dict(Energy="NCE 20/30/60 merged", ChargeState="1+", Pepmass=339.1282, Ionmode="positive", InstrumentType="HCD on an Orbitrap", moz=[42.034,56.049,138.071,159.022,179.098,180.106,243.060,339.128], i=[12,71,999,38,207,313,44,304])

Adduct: [M+H]+
Formula: C15H19FN4O2S
Smiles: Cc1nn(C)cc1S(=O)(=O)N1CCN(c2ccccc2F)CC1
